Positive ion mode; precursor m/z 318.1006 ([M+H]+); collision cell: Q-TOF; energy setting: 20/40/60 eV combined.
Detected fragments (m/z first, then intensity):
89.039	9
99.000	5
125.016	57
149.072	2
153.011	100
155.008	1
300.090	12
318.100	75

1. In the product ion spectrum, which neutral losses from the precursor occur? H2O (water) to 300.090
2. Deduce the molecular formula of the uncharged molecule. C16H16ClN3O2
3. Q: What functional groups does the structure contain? amide, benzene ring, pyrimidine, aryl chloride
4. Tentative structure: C1CC1c1nc(CNC(=O)c2ccc(C)c(Cl)c2)cc(=O)[nH]1
